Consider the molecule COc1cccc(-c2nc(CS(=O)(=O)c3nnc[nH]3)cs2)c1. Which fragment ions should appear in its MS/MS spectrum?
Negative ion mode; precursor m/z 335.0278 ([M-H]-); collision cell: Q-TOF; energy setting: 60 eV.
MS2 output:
**large (above 30% of base peak)** 66.0107 [C2N3-]; 67.0183
**medium (5-30%)** 83.0122; 118.0296; 130.9782; 228.0212
**small (below 5%)** 82.9963 [C4H3S-]
CCS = 177.1
